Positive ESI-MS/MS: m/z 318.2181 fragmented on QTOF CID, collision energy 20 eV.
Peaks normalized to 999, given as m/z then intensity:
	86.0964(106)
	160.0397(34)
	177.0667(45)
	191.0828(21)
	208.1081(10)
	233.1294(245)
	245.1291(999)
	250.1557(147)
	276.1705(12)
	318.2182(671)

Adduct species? [M+H]+
Formula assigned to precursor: C18H28N3O2+
Major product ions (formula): 250.1557 C13H20N3O2+; 245.1291 C14H17N2O2+; 233.1294 C13H17N2O2+; 177.0667 C9H9N2O2+; 86.0964 C5H12N+
So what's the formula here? C18H27N3O2
Contained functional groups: amide, urea, benzene ring
Structure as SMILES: Cc1ccc(NC(=O)NC2CCCC2)cc1C(=O)N(C)C(C)C
